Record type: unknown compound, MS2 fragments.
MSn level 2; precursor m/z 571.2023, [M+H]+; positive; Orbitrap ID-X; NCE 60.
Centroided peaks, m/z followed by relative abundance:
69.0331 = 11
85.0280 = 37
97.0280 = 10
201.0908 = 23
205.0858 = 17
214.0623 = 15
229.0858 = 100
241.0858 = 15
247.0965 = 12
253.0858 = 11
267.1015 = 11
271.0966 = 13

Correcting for [M+H]+, the parent compound comes out at 571.2023 - 1.0073 = 570.1950 Da.
326 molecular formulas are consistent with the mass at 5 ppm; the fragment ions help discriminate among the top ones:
C26H25F3N8O4 -0.1 ppm, 100%
C29H37Cl2FO6 -0.2 ppm, 100%
C21H31N8O9P -0.2 ppm, 100%
C26H34O14 +0.3 ppm, 100%
C28H28F6N2O4 -0.5 ppm, 100%
Coverage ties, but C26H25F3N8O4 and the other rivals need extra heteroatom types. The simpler C26H34O14 is right (+0.3 ppm; RDBE 10).
Identify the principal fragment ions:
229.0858 C14H13O3+, loss of C12H22O11
214.0623 C13H10O3+, loss of C13H25O11
205.0858 C12H13O3+, loss of C14H22O11
201.0908 C13H13O2+, loss of C13H22O12
85.0280 C4H5O2+, loss of C22H30O12
Fragment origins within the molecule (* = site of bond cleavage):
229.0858 *c1cc(OC)cc2cc(C)c(C(C)=O)c(O)c12
205.0858 *Oc1cc(OC)cc2cc(C)c(*)c(O)c12
201.0908 *c1cc(*)c2c(O)c(C(C)=O)c(C)cc2c1
Structural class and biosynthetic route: Polyketides > Naphthalenes
On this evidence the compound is Torachrysone gentiobioside (C26H34O14), SMILES COc1cc(OC2OC(COC3OC(CO)C(O)C(O)C3O)C(O)C(O)C2O)c2c(O)c(C(C)=O)c(C)cc2c1.
